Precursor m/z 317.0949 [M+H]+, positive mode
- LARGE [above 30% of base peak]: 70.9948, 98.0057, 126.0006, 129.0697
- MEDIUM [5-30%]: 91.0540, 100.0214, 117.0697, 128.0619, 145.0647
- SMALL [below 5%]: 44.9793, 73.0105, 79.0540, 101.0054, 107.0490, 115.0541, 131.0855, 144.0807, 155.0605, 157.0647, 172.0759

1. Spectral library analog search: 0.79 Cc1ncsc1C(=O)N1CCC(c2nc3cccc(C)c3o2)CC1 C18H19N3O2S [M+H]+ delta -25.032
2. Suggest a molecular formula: C16H16N2O3S
3. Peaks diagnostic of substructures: 91.0540 = benzyl/tropylium
4. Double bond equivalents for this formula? 10
5. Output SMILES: C1(C(=O)O)CN(C(=O)c2scnc2C)CC1c1ccccc1
6. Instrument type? Orbitrap ID-X
7. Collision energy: NCE 60%
